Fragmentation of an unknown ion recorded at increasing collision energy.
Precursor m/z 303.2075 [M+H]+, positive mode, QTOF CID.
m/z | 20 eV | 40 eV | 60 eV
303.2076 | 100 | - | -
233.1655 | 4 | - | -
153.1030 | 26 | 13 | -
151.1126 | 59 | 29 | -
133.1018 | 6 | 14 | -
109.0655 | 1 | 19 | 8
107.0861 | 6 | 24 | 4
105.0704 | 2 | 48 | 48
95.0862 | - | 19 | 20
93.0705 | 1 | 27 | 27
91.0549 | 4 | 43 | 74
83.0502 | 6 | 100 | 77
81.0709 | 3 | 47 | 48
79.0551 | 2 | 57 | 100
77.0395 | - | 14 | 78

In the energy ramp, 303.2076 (C18H27N2O2+) starts as the base peak and 79.0551 (C6H7+) ends as it.
FRAGMENTS: 153.1030 C8H13N2O+, 151.1126 C10H15O+, 133.1018 C10H13+, 109.0655 C7H9O+, 107.0861 C8H11+, 105.0704 C8H9+, 95.0862 C7H11+, 93.0705 C7H9+
FORMULA: C18H26N2O2
SMILES: C1CCc2c(CNC3C4CCOC4C34CCCC4)noc2C1
